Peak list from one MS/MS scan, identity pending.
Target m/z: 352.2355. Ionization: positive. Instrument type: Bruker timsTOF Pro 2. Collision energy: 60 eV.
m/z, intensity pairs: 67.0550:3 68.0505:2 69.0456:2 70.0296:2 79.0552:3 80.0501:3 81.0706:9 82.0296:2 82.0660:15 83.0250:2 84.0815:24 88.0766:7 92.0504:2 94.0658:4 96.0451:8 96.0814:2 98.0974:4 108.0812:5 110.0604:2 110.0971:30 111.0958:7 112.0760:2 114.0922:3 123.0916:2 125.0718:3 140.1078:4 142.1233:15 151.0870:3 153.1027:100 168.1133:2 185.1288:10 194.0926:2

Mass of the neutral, [M+H]+ basis: 352.2355 - 1.0073 = 351.2282 Da
A 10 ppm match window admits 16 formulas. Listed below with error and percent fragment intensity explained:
C17H29N5O3 +3.4 ppm, 98%
C11H30N9O2P +6.3 ppm, 95%
C12H27F2N9O -6.9 ppm, 96%
C22H29N3O -8.1 ppm, 93%
Most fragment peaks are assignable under C17H29N5O3, so it is kept (+3.4 ppm, RDBE 6).
Fragment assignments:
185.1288 C9H17N2O2+, loss of C8H13N3O
153.1027 C8H13N2O+, loss of C9H17N3O2
142.1233 C8H16NO+, loss of C9H14N4O2
110.0971 C7H12N+, loss of C10H18N4O3
84.0815 C5H10N+, loss of C12H20N4O3; tetrahydropyridinium (piperidine type)
82.0660 C5H8N+, loss of C12H22N4O3
81.0706 C6H9+, loss of C11H21N5O3
Best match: COCCN1CCC(NC(=O)N2CCC(c3nc(C)no3)CC2)CC1 [C17H29N5O3]
